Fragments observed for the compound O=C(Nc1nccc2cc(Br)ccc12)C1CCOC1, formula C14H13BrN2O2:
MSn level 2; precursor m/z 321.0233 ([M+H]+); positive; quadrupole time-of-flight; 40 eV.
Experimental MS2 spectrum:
# High
205.961 [C9H5BrN+] 222.988 [C9H8BrN2+]
# Mid
234.987 [C10H8BrN2+] 248.966 [C10H6BrN2O+]
# Low
99.045 [C5H7O2+] 144.069 [C9H8N2+] 156.069 [C10H8N2+]
Collision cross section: 161.5
